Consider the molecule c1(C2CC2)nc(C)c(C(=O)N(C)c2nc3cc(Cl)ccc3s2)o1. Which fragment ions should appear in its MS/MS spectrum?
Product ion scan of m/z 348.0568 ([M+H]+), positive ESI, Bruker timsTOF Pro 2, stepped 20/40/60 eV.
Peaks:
strong (>30%): 94.066 122.061 150.055 348.058
medium (5-30%): 163.087
weak (<5%): 183.962 224.989 239.005 263.005 280.031
Collision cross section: 182.6
